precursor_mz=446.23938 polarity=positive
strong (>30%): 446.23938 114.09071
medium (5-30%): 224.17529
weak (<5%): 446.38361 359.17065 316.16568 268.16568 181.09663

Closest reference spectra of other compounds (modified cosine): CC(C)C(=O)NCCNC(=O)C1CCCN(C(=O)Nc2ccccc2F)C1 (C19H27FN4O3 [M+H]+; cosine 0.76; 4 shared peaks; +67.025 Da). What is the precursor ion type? [M+H]+. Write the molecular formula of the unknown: C22H31N5O5. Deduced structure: COc1ccc(-c2noc(N3CCC(C(=O)NCCN4CCOCC4)CC3)n2)cc1OC. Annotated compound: 1-[3-(3,4-DIMETHOXYPHENYL)-1,2,4-OXADIAZOL-5-YL]-N-[2-(MORPHOLIN-4-YL)ETHYL]PIPERIDINE-4-CARBOXAMIDE. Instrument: Orbitrap ID-X. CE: 15% (normalized).
